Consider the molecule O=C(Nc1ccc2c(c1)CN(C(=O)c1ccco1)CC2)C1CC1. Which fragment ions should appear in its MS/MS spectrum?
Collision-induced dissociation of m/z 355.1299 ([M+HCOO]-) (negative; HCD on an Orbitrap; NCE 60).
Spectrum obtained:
above 30% of base peak | 44.998
5-30% | 186.091 / 199.087 [C12H11N2O-] / 241.097 [C14H13N2O2-] / 309.123 [C18H17N2O3-]
below 5% | 67.018 / 213.102 [C13H13N2O-]
